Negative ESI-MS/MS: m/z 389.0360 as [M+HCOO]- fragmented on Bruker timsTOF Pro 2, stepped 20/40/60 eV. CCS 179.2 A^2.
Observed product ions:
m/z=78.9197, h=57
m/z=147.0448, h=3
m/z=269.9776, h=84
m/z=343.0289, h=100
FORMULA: C13H17BrN2O4
DIAGNOSTIC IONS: 78.9197 = bromide
SMILES: CNC(=O)CC1(O)CCCN(C(=O)c2ccc(Br)o2)C1
